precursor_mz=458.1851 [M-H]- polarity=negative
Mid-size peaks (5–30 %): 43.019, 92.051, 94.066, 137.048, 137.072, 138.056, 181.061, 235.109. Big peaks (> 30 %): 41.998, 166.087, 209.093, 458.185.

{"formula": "C24H30ClN3O4", "fragments": "235.109 C12H15N2O3-, 209.093 C10H13N2O3-, 166.087 C9H12NO2-, 138.056 C7H8NO2-, 137.072 C7H9N2O-, 94.066 C6H8N-, 43.019 C2H3O-, 41.998 CNO-", "diagnostic_ions": "41.998 = cyanate", "smiles": "CCOC(=O)c1c(C)[nH]c(C(=O)N2CCC(CC(=O)NCc3ccccc3Cl)CC2)c1C", "instrument": "Orbitrap ID-X, MSn scans merged into one pseudo-MS2", "collision_energy": "merged NCE 20/40/45/60"}
